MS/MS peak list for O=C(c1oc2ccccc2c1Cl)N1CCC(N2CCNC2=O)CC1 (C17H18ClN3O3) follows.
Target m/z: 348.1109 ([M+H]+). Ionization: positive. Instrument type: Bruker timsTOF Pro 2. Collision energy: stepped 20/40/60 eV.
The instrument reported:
mass = 87.056 123.000 125.072 178.990 196.109 208.017 262.064 348.111
Intensity = 6 32 5 100 34 3 19 25
annotation = [C3H7N2O+] [C7H4Cl+] [C6H9N2O+] [C9H4ClO2+] [C9H14N3O2+] [C10H7ClNO2+] [C14H13ClNO2+] [C17H19ClN3O3+]
